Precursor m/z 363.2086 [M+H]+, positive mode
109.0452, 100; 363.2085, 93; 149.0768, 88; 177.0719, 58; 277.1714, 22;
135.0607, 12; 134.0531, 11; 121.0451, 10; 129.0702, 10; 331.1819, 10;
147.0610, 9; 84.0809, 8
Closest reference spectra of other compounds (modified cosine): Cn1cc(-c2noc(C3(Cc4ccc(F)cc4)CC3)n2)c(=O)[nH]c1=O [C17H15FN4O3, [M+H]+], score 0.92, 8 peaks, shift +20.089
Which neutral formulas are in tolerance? C17H28F2N2O4 (-1.1 ppm), C20H27FN2O3 (+2.1 ppm), C16H31F4O2P (+4.3 ppm); 42 CHNOPSFCl formulas within 10 ppm
Write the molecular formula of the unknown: C20H27FN2O3
Which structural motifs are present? amide; methoxy; benzene ring; piperidine; aryl fluoride
Enter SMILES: COCCC(=O)N1CCC(NC(=O)C2(Cc3ccc(F)cc3)CC2)CC1
Instrument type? Bruker timsTOF Pro 2
Energy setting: 20/40/60 eV combined
CCS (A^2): 185.1
